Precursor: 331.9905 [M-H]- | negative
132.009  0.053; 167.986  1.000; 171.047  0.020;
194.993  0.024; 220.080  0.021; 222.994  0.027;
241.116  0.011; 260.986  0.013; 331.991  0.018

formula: C14H8ClN3O3S
fragments: 167.986 C7H3ClNO2-, 132.009 C7H2NO2-
smiles: O=c1oc2cc(Cl)ccc2n1Cc1nc(-c2cccs2)no1
instrument: Bruker timsTOF Pro 2
collision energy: 20/40/60 eV combined
ccs: 174.0
